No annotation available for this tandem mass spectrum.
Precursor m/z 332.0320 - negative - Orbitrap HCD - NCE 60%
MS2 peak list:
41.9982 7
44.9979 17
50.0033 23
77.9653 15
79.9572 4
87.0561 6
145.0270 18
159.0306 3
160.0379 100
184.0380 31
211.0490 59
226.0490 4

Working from [M-H]-: M = 332.0320 + 1.0073 = 333.0393 Da.
45 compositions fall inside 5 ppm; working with C12H10F3N3O3S (-0.7 ppm; RDBE 8).
Candidate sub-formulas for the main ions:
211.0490 C10H6F3N2-, loss of C2H3NO3S
145.0270 C7H4F3-, loss of C5H5N3O3S
77.9653 NO2S-, loss of C12H9F3N2O
50.0033 C3N-, loss of C9H9F3N2O3S
41.9982 CNO-, loss of C11H9F3N2O2S; cyanate
Candidate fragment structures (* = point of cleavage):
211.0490 *c1cnn(-c2cccc(C(F)(F)F)c2)c1
145.0270 *c1cccc(C(F)(F)F)c1
77.9653 *NS(*)(=O)=O
The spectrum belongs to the C12H10F3N3O3S compound CC(=O)NS(=O)(=O)c1cnn(-c2cccc(C(F)(F)F)c2)c1.
